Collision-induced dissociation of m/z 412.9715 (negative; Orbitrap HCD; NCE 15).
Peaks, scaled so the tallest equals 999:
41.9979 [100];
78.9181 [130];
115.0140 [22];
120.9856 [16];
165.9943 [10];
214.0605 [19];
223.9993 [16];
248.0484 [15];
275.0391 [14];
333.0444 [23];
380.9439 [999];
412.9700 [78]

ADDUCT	[M-H]-
NEUTRAL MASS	413.9798
PRECURSOR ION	C14H11BrFN4O3S-
FRAGMENTS	380.9439 C13H7BrFN4O2S-, 78.9181 Br-, 41.9979 CNO-
NEUTRAL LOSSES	CH4O (methanol) to 380.9439
DIAGNOSTIC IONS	78.9181 = bromide, 41.9979 = cyanate
FORMULA	C14H12BrFN4O3S
RDBE	10
GROUPS	amide; methoxy; carbamate; thioether; benzene ring; pyrimidine; aryl fluoride
SMILES	COC(=O)NNC(=O)c1nc(SCc2ccc(F)cc2)ncc1Br
